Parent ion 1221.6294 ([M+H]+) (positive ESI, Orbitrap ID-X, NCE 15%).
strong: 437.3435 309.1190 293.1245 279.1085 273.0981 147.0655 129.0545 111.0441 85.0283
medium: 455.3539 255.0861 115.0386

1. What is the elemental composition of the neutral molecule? C59H96O26
2. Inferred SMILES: C=C(C)C1CCC2(C(=O)OC3OC(COC4OC(CO)C(OC5OC(C)C(O)C(O)C5O)C(O)C4O)C(O)C(O)C3O)CCC3(C)C(CCC4C5(C)CCC(OC6OCC(O)C(O)C6OC6OC(C)C(O)C(O)C6O)C(C)(CO)C5CCC43C)C12
3. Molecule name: Anemoside B4
